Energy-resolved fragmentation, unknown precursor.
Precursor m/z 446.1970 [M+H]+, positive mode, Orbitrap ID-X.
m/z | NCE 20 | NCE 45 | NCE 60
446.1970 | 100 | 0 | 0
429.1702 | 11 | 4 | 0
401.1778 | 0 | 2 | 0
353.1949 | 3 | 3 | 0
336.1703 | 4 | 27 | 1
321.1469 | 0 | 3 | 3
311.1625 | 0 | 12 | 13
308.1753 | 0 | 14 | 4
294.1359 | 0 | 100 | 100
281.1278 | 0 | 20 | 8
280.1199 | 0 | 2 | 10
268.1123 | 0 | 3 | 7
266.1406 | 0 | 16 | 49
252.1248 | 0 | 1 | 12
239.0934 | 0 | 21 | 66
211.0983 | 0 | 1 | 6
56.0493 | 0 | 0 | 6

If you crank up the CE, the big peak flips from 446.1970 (C20H28N7O3S+) to 294.1359 (C16H16N5O+).
Question: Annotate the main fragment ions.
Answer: 429.1702 C20H25N6O3S+, 311.1625 C16H19N6O+, 294.1359 C16H16N5O+, 266.1406 C15H16N5+, 252.1248 C14H14N5+, 239.0934 C13H11N4O+
Question: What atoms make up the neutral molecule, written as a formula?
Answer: C20H27N7O3S
Question: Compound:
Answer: Cerdulatinib
Question: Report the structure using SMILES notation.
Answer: CCS(=O)(=O)N1CCN(c2ccc(Nc3ncc(C(N)=O)c(NC4CC4)n3)cc2)CC1
